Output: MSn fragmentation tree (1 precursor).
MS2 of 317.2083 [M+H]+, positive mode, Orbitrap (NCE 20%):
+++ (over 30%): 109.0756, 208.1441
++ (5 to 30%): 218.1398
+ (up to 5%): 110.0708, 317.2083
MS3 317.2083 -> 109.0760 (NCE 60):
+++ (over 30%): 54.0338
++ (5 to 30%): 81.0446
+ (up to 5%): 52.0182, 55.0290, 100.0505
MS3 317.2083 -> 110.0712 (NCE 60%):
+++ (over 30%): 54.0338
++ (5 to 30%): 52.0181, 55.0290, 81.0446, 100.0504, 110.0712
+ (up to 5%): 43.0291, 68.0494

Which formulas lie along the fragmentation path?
C16H25N6O+ -(C10H16N4O)-> C6H9N2+
C16H25N6O+ -(C11H17N3O)-> C5H8N3+
Formula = C16H24N6O
Smiles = C(c1cnn(CC)c1)N1CC(OC)CC1c1nnc2n1CCC2
